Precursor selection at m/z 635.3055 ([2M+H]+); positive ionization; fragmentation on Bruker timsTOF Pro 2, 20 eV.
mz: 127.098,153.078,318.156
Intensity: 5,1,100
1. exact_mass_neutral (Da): 317.1488
2. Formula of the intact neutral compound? C15H19N5O3
3. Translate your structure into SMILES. CC(NC(=O)NCc1ccc2c(c1)OCCO2)c1nncn1C
4. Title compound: 1-[(2,3-dihydro-1,4-benzodioxin-6-yl)methyl]-3-[1-(4-methyl-4H-1,2,4-triazol-3-yl)ethyl]urea
